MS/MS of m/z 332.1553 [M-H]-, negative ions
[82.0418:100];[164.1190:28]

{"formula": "C16H23N5OS", "fragments": "164.1190 C9H14N3-, 82.0418 C3H4N3-", "smiles": "Cc1cnc(CCNC(=O)Nc2ccnn2C2CCCCC2)s1", "instrument": "Bruker timsTOF Pro 2", "collision_energy": "40 eV", "ccs": "185.7"}
